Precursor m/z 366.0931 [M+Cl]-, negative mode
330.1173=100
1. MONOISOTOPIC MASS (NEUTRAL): 331.1245
2. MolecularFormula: C16H15F2N5O
3. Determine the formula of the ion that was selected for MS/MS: C16H15ClF2N5O-
4. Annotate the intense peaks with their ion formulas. 330.1173 C16H14F2N5O-
5. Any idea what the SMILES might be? Cn1nc(-c2ccccc2)c2c(NC(=O)C3CC3C(F)F)[nH]nc21
6. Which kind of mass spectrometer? Orbitrap ID-X
7. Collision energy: NCE 20
